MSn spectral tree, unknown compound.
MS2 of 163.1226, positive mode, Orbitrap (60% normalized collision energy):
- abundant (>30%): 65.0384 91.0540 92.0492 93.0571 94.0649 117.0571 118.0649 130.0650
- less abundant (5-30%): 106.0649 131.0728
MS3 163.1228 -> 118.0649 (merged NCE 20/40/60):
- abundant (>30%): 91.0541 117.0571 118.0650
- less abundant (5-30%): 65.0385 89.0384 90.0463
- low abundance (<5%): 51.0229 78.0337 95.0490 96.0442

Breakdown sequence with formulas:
C10H15N2+ -(C2H7N)-> C8H8N+
Which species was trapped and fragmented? [M+H]+
Molecular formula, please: C10H14N2
Class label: Alkaloids and derivatives
Compound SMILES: c1cncc(C2CCCCN2)c1
Compound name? 3-(piperidin-2-yl)pyridine
Producer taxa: Nicotiana glauca, Anabasis aphylla, Nicotiana tabacum, Duboisia myoporoides and others
